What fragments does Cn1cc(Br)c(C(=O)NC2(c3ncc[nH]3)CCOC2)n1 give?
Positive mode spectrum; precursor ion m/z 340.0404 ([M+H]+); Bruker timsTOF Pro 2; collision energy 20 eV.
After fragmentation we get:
strong (>30%): 340.041 203.977 137.072
medium (5-30%): 186.951 109.076
CCS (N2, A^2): 169.2
